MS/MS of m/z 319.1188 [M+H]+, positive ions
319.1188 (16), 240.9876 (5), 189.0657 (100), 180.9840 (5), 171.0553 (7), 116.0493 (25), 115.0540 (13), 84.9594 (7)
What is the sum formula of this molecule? C18H14N4O2. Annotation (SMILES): COc1ccccc1-c1noc(-c2cc(-c3ccccc3)n[nH]2)n1. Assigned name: 3-(2-methoxyphenyl)-5-(3-phenyl-1H-pyrazol-5-yl)-1,2,4-oxadiazole. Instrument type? Orbitrap ID-X. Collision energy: stepped or merged NCE 15/20/30/60.
